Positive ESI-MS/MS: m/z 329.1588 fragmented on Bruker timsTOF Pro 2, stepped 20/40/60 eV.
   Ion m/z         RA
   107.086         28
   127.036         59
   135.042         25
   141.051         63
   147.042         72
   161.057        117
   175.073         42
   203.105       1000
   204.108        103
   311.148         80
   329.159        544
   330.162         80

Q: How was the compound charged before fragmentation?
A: [M+H]+
Q: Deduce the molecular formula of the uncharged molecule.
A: C15H19F3N4O
Q: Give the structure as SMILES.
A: O=C(NCc1nnc[nH]1)C12CC3CC(C1)CC(C(F)(F)F)(C3)C2
